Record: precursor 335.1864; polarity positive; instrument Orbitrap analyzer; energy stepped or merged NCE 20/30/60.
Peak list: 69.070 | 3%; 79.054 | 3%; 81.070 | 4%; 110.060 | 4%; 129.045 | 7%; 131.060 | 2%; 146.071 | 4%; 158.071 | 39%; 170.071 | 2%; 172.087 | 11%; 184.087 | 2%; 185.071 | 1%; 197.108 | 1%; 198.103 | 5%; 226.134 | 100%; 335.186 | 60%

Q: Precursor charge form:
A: [M+H]+
Q: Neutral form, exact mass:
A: 334.1794
Q: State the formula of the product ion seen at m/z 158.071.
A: C9H8N3+
Q: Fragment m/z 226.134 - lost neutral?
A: C6H7NO
Q: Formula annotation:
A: C20H22N4O
Q: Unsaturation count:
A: 12
Q: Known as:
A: 4-(4-{[(3-methylpyridin-2-yl)oxy]methyl}piperidin-1-yl)quinazoline
Q: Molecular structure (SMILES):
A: Cc1cccnc1OCC1CCN(c2ncnc3ccccc23)CC1
